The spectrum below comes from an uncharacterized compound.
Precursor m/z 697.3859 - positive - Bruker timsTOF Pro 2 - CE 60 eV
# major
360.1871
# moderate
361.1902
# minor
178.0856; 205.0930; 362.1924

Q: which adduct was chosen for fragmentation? [2M+Na]+
Molecular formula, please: C15H26F3N3O2
Structure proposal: O=C(NC1CCCC1CCO)N1CCCN(CC(F)(F)F)CC1
